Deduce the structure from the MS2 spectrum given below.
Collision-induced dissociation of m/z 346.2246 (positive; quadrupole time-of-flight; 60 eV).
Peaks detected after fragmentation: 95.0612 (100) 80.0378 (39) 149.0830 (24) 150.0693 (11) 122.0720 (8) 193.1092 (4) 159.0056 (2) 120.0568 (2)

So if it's [M+H]+, the molecule itself is 346.2246 - 1.0073 = 345.2173 Da.
Mass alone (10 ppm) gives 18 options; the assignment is C18H27N5O2, error +2.5 ppm, RDBE 8.
With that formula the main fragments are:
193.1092 C9H13N4O+, loss of C9H15NO
149.0830 C7H9N4+, loss of C11H19NO2
122.0720 C6H8N3+, loss of C12H20N2O2
95.0612 C5H7N2+, loss of C13H21N3O2
80.0378 C4H4N2+, loss of C14H24N3O2
Assign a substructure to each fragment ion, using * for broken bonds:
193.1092 *CCN(*)C(=O)c1cnc(N(C)C)cn1
122.0720 *c1cnc(N(C)C)cn1
80.0378 *c1cnc(*)cn1
Pretty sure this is 3-(cyclohexylmethyl)-4-[5-(dimethylamino)pyrazine-2-carbonyl]piperazin-2-one, C18H27N5O2, SMILES CN(C)c1cnc(C(=O)N2CCNC(=O)C2CC2CCCCC2)cn1.
